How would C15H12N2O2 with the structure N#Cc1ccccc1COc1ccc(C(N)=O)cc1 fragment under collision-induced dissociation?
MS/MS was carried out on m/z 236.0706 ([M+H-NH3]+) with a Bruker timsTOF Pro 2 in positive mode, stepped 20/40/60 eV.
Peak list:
89.0387 38
90.0339 3
116.0497 100
180.0803 3
208.0761 10
236.0717 8
